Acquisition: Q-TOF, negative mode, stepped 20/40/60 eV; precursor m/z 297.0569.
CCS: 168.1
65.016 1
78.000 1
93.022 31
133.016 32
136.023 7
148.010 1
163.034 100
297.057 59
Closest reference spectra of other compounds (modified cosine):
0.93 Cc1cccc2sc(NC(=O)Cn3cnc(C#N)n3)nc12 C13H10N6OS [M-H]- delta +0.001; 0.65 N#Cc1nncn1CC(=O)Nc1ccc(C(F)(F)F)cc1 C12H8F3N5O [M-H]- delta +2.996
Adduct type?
[M-H]-
MONOISOTOPIC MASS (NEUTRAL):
298.0637
Determine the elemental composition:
C13H10N6OS
Give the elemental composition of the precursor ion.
C13H9N6OS-
What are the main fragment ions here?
163.034 C8H7N2S-, 136.023 C7H6NS-, 133.016 C5HN4O-, 93.022 C3HN4-
Resolved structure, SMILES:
Cc1ccc2nc(NC(=O)Cn3cnc(C#N)n3)sc2c1
